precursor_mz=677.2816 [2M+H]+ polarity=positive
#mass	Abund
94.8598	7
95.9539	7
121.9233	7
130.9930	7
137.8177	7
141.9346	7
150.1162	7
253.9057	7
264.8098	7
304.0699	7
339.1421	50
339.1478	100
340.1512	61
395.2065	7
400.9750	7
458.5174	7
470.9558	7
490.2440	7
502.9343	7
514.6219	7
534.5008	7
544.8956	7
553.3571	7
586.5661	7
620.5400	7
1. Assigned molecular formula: C18H18N4O3
2. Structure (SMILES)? COC1CC(c2ncc[nH]2)N(C(=O)c2cc(=O)c3ccccc3[nH]2)C1
3. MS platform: Bruker timsTOF Pro 2
4. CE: 20/40/60 eV combined
5. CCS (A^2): 248.5
